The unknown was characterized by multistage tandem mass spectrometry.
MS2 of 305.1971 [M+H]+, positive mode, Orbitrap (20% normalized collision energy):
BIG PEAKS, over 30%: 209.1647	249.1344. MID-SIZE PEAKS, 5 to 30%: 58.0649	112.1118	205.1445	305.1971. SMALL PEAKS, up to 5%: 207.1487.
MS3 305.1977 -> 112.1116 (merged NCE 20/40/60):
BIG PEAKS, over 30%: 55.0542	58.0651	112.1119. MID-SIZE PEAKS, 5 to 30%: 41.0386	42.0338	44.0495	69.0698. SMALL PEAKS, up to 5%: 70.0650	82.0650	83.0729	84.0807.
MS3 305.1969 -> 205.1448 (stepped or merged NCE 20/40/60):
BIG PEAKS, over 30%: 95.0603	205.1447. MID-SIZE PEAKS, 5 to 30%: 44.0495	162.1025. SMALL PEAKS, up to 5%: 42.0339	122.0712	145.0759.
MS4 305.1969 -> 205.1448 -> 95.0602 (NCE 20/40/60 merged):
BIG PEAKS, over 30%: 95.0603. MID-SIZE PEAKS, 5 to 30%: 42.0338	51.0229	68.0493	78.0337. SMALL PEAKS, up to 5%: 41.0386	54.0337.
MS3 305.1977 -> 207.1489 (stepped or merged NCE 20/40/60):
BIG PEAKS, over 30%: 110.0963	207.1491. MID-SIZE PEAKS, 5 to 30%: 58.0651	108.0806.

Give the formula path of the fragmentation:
C16H25N4O2+ -(C9H11N3O2)-> C7H14N+
C16H25N4O2+ -(C5H8O2)-> C11H17N4+ -(C6H10N2)-> C5H7N2+
C16H25N4O2+ -(C4H6N2O)-> C12H19N2O+
Empirical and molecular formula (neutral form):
C16H24N4O2
Resolved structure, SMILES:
CN1CC(CN2CCCC(COc3ncccn3)C2)CC1=O
